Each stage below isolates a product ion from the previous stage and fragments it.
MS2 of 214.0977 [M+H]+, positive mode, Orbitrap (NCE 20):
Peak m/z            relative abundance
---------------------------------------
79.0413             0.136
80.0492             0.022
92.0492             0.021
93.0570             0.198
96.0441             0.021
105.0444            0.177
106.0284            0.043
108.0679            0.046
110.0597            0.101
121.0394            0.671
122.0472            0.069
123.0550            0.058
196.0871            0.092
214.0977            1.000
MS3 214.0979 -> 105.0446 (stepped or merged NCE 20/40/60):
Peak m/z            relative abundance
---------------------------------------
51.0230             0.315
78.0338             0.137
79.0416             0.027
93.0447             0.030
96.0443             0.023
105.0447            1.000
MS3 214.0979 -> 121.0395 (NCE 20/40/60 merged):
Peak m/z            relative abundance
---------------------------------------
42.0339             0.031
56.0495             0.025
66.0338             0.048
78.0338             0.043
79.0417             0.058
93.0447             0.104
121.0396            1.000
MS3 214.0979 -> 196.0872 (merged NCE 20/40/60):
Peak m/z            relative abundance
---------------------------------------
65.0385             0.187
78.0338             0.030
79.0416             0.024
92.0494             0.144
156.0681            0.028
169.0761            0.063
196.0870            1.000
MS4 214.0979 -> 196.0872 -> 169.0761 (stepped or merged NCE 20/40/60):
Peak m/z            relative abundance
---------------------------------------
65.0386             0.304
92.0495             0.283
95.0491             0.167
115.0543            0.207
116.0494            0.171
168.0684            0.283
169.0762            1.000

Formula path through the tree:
C12H12N3O+ -(C6H7NO)-> C6H5N2+
C12H12N3O+ -(C6H7N)-> C6H5N2O+
C12H12N3O+ -(H2O)-> C12H10N3+ -(CHN)-> C11H9N2+
Question: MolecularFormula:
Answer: C12H11N3O
Question: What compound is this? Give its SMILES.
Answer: c1(C(=O)NNc2ccccc2)ccncc1
